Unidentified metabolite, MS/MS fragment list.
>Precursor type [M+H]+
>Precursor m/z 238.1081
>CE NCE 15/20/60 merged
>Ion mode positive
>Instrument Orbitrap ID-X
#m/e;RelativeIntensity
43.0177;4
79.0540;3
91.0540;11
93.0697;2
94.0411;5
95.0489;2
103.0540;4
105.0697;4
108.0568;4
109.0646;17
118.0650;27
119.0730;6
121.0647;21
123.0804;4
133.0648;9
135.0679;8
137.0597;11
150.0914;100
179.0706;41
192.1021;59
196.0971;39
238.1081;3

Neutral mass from [M+H]+: 238.1081 - 1.0073 = 237.1008 Da.
Neutral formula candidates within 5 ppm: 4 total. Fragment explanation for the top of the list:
C9H16FNO5 -1.8 ppm, 37%
C12H15NO4 +3.0 ppm, 100%
C10H17F2NOS +3.9 ppm, 32%
Record: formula C12H15NO4; mass accuracy +3.0 ppm; RDBE 6; chosen by fragment support.
How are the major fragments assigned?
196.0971 C10H14NO3+, loss of ketene (C2H2O)
192.1021 C11H14NO2+, loss of formic acid (or H2O + CO) (CH2O2)
179.0706 C10H11O3+, loss of C2H5NO
150.0914 C9H12NO+, loss of C3H4O3
121.0647 C8H9O+, loss of C4H7NO3; methoxybenzyl
118.0650 C8H8N+, loss of C4H8O4
109.0646 C7H9O+, loss of C5H7NO3
Explained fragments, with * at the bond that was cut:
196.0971 *NC(Cc1ccc(OC)cc1)C(=O)O
192.1021 *C(Cc1ccc(OC)cc1)NC(C)=O
179.0706 *C(Cc1ccc(OC)cc1)C(=O)O
150.0914 *NC(*)Cc1ccc(OC)cc1
Pretty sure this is 2-acetamido-3-(4-methoxyphenyl)propanoic Acid, C12H15NO4, SMILES c1(OC)ccc(CC(NC(C)=O)C(=O)O)cc1.
